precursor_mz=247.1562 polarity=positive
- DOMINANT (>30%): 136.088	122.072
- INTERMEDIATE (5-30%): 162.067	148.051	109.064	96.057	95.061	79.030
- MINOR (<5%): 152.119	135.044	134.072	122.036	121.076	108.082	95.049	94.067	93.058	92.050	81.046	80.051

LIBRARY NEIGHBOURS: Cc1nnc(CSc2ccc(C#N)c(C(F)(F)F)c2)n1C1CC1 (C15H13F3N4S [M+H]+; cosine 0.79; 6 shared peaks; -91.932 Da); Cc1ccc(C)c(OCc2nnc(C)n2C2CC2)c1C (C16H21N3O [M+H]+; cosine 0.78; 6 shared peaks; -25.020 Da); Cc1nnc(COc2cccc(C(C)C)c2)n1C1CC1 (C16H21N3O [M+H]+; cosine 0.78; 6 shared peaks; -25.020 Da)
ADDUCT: [M+H]+
NEUTRAL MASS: 246.1481
FORMULA: C13H18N4O
SMILES: CC#CCNC(=O)Nc1ccc(C(C)(C)C)nn1
INSTRUMENT: Bruker timsTOF Pro 2
COLLISION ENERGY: 60 eV
CCS: 164.5
